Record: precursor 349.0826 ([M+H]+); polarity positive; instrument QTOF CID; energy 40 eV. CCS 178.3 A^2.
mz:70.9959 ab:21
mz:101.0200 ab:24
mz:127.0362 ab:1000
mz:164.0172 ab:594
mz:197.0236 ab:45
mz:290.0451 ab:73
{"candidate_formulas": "C10H14F2N8S2 (+0.7 ppm), C10H21ClN2O7S (-1.4 ppm), C22H11F3O (-2.5 ppm), C17H14F2N2O2S (+2.6 ppm), C17H9FN6O2 (-5.1 ppm); 118 CHNOPSFCl formulas within 10 ppm", "formula": "C17H14F2N2O2S", "fragments": "127.0362 C7H5F2+", "smiles": "Fc1ccc(CN(C)C(=O)Cc2csc(-c3ccoc3)n2)cc1F", "name": "N-[(3,4-difluorophenyl)methyl]-2-[2-(furan-3-yl)-1,3-thiazol-4-yl]-N-methylacetamide"}
